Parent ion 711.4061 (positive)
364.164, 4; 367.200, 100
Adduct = [2M+Na]+
Formula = C20H28N2O3
Instrument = Bruker timsTOF Pro 2
Collision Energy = 20/40/60 eV combined
Ccs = 259.0
